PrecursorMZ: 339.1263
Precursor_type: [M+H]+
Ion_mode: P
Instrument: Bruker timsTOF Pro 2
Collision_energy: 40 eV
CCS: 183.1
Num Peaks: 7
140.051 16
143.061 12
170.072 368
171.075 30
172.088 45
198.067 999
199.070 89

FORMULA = C18H15FN4O2
SMILES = COc1cccc(NC(=O)c2ccc(Nc3ncccn3)cc2)c1F
NAME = N-(2-fluoro-3-methoxyphenyl)-4-[(pyrimidin-2-yl)amino]benzamide
